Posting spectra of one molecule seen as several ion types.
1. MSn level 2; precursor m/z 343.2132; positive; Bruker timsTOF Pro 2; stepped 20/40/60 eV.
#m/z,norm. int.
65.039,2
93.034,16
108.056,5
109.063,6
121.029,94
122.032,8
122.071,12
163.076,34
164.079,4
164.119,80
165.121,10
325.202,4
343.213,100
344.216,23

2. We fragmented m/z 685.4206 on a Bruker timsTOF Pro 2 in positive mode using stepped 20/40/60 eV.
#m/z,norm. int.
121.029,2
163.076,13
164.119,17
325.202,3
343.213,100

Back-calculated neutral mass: 342.2059 from 343.2132 as [M+H]+, 342.2067 from 685.4206 as [2M+H]+.
Neutral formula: C19H26N4O2
What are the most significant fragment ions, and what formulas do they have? from the [M+H]+ precursor, 164.119 C9H14N3+, 163.076 C10H11O2+, 122.071 C6H8N3+, 121.029 C7H5O2+, 93.034 C6H5O+
Assigned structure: c1(C(=O)NCCc2nnc3n2CCCCC3)ccc(OCCC)cc1
